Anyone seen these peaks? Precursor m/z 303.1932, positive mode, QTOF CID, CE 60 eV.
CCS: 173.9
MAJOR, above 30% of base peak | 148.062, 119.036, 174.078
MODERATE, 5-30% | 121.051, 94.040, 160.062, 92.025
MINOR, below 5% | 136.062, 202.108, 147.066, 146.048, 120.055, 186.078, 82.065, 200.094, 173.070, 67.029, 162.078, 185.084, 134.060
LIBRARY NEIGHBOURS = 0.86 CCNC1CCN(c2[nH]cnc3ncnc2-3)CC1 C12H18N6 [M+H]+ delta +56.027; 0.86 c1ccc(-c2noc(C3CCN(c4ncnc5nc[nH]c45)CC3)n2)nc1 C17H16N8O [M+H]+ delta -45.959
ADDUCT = [M+H]+
CANDIDATE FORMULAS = C15H22N6O (+1.4 ppm), C9H24F2N6O3 (-6.2 ppm), C12H26N6OS (-9.8 ppm); 16 CHNOPSFCl formulas within 10 ppm
FORMULA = C15H22N6O
GROUPS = secondary amine; piperidine; imidazole; pyrimidine
SMILES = c1nc(N2CCC(NC3CCOCC3)CC2)c2[nH]cnc2n1
NAME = N-(oxan-4-yl)-1-(7H-purin-6-yl)piperidin-4-amine
